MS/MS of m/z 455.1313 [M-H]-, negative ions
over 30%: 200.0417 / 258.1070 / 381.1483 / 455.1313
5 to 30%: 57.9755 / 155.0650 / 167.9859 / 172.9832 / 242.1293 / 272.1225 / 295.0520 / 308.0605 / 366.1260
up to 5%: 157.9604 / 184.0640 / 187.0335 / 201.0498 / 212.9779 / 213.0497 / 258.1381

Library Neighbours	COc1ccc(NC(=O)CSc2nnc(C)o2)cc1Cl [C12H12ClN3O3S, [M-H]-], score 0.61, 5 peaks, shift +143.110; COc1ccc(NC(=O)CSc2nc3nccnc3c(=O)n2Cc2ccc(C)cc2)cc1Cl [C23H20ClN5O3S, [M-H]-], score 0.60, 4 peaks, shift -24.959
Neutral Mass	456.1387
Formula	C23H25ClN4O2S
Smiles	COc1ccc(NC(=O)CSC2=NC3(CCN(C)CC3)N=C2c2ccccc2)cc1Cl
Instrument	Orbitrap ID-X
Collision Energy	stepped or merged NCE 20/30/60
